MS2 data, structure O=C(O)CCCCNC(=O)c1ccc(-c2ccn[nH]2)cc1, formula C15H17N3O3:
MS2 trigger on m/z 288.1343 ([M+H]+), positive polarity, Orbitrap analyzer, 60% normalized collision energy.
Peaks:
INTENSE (30-100%) | 143.061 [C9H7N2+]	171.056 [C10H7N2O+]
MODERATE (5-30%) | 116.050 [C8H6N+]	134.061 [C8H8NO+]	142.053 [C9H6N2+]
FAINT (0-5%) | 144.056	135.056	161.072	89.039 [C7H5+]	55.054 [C4H7+]	115.055
